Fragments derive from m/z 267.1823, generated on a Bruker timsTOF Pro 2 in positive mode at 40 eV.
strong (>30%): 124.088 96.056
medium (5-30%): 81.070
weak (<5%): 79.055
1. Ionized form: [M+H]+
2. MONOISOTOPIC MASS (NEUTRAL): 266.1743
3. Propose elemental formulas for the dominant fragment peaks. 124.088 C6H10N3+; 96.056 C4H6N3+; 81.070 C6H9+
4. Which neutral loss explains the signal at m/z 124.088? C7H13NO2
5. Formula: C13H22N4O2
6. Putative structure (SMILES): CCn1nc(C)c(CNC(=O)C(C)(O)C2CCC2)n1
7. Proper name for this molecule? 2-cyclobutyl-N-[(2-ethyl-5-methyl-2H-1,2,3-triazol-4-yl)methyl]-2-hydroxypropanamide
